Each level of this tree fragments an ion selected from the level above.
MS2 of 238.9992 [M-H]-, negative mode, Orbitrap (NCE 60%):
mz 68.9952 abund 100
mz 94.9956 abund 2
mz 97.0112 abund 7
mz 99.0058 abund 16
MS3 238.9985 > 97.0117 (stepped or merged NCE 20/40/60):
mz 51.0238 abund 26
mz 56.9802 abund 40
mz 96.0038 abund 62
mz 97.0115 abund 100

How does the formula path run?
C8H6F3O3S- -(C3HF3O3)-> C5H5S-
1. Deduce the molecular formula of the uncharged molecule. C8H7F3O3S
2. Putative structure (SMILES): O=C(O)c1ccc(COCC(F)(F)F)s1
